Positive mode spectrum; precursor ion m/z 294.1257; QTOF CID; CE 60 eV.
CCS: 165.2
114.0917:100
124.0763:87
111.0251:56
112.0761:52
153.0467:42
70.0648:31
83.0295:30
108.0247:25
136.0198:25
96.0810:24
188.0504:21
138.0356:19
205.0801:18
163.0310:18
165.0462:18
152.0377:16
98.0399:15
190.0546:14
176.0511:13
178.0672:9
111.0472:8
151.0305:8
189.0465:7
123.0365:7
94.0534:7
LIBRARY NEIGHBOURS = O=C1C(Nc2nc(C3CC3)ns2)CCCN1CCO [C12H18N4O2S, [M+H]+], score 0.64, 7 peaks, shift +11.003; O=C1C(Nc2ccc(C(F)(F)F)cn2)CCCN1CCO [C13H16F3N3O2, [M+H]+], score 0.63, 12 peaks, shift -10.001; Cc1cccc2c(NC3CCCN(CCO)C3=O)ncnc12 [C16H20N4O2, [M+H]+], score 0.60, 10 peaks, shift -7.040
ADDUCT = [M+H]+
NEUTRAL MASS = 293.1176
FORMULA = C14H16FN3O3
FRAGMENTS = 153.0467 C7H6FN2O+; 114.0917 C6H12NO+; 112.0761 C6H10NO+; 108.0247 C6H3FN+; 70.0648 C4H8N+
RDBE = 8
SMILES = o1c(NC2CCCN(CCO)C2=O)nc2cc(F)ccc12
NAME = 3-[(5-fluoro-1,3-benzoxazol-2-yl)amino]-1-(2-hydroxyethyl)piperidin-2-one
